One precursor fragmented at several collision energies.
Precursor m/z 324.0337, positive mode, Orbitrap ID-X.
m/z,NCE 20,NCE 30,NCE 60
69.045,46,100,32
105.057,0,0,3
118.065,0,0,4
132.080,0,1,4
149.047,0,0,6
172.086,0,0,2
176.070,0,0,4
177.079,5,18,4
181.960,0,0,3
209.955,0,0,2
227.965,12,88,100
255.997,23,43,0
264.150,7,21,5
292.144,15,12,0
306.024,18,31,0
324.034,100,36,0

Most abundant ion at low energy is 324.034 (C13H15BrN3O2+); at high energy it is 227.965 (C8H7BrNO2+).
ADDUCT: [M+H]+
FRAGMENTS: 306.024 C13H13BrN3O+, 255.997 C10H11BrNO2+, 227.965 C8H7BrNO2+, 177.079 C10H11NO2+, 69.045 C3H5N2+
FORMULA: C13H14BrN3O2
SMILES: O=C(O)c1cc(Br)cc(NCCCn2ccnc2)c1
